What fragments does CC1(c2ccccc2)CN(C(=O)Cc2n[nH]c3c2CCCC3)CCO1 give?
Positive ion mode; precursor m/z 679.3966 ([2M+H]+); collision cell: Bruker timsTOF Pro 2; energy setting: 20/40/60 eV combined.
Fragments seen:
abundant (over 30%) | 340.2029 [C20H26N3O2+]
less abundant (5 to 30%) | 178.1237 [C11H16NO+],322.1927 [C20H24N3O+]
low abundance (up to 5%) | 135.0925 [C8H11N2+],160.1126 [C11H14N+],163.0880 [C9H11N2O+],206.1294 [C11H16N3O+]
CCS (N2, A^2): 255.3
